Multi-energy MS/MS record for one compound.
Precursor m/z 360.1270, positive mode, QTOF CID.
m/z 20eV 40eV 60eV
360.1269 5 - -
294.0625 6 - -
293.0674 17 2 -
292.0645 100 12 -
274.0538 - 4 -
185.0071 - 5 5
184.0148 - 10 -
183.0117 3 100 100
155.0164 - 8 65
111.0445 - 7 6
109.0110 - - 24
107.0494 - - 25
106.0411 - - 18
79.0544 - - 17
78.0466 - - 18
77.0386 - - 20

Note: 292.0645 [C14H14NO4S+] is the top peak at low CE, replaced by 183.0117 [C8H7O3S+] once the energy is high.
Q: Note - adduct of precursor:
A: [M+H]+
Q: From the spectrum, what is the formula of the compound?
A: C19H21NO4S
Q: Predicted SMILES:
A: CS(=O)(=O)c1cccc(C(=O)Nc2cccc(OC3CCCC3)c2)c1
